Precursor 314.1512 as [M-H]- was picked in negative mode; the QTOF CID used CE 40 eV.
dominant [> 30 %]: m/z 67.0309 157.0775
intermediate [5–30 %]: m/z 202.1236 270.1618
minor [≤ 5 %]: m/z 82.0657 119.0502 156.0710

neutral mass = 315.1583
precursor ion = C17H20N3O3-
fragments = 270.1618 C16H20N3O-, 202.1236 C13H16NO-, 157.0775 C10H9N2-, 82.0657 C5H8N-, 67.0309 C3H3N2-
neutral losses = CO2 (carbon dioxide) to 270.1618
formula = C17H21N3O3
groups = carboxylic acid, amide, benzene ring, pyrazole
name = (2S,3S)-3-methyl-2-({4-[(1H-pyrazol-1-yl)methyl]phenyl}formamido)pentanoic acid
smiles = CCC(C)C(NC(=O)c1ccc(Cn2cccn2)cc1)C(=O)O
